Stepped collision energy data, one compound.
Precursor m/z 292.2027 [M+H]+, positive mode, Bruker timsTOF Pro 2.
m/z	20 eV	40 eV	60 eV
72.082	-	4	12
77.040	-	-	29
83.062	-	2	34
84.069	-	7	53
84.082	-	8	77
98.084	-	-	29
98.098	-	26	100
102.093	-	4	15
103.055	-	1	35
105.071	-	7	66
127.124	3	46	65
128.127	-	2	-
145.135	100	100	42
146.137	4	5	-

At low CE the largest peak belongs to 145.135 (C7H17N2O+); by high CE, 98.098 (C6H12N+) is largest.
Fragments: 145.135 C7H17N2O+, 127.124 C7H15N2+, 105.071 C8H9+, 103.055 C8H7+, 102.093 C5H12NO+, 98.098 C6H12N+, 98.084 C5H10N2+, 84.082 C5H10N+
Formula: C16H25N3O2
Smiles: CC(O)CN1CCN(C(=O)NCCc2ccccc2)CC1
